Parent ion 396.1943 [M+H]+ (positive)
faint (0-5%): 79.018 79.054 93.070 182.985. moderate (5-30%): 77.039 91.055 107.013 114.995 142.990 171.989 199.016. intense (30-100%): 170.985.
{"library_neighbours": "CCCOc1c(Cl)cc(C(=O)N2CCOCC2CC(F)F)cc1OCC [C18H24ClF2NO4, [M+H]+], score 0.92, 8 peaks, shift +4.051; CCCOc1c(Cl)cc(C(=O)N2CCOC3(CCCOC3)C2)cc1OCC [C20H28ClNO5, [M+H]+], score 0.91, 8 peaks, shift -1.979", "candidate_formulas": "C21H30ClNO4 (+1.7 ppm), C18H29F3NO3P (+8.4 ppm), C18H32Cl2FN3O (-9.2 ppm); 78 CHNOPSFCl formulas within 10 ppm", "formula": "C21H30ClNO4", "smiles": "CCCOc1c(Cl)cc(C(=O)N2CCC3(CC(OCC)C3)C2)cc1OCC", "instrument": "Bruker timsTOF Pro 2", "collision_energy": "60 eV", "ccs": "206.9"}
